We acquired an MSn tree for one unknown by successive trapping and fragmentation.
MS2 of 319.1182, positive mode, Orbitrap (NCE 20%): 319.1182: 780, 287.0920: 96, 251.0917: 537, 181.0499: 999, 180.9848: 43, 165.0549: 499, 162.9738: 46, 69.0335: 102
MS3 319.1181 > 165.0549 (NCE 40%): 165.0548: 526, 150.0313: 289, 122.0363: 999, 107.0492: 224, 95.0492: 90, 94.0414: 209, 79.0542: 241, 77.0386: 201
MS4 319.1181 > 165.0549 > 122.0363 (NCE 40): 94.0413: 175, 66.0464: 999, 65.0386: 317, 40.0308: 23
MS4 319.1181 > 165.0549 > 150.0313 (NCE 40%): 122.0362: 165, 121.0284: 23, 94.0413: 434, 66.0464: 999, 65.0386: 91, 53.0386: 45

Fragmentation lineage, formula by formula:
C17H19O6+ -(C8H10O3)-> C9H9O3+ -(C2H3O)-> C7H6O2+
C17H19O6+ -(C8H10O3)-> C9H9O3+ -(CH3)-> C8H6O3+
Precursor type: [M+H]+. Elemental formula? C17H18O6. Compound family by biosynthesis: Polyketides / Aromatic polyketides. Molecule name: Dechlorogriseofulvin. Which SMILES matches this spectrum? COC1=CC(=O)CC(C)C12Oc1cc(OC)cc(OC)c1C2=O. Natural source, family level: Trichocomaceae.
